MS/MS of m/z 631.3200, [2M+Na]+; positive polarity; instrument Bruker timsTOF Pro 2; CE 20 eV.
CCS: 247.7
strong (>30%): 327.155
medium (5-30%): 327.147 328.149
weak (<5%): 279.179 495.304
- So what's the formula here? C14H20N6O2
- What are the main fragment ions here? 327.155 C14H20N6NaO2+
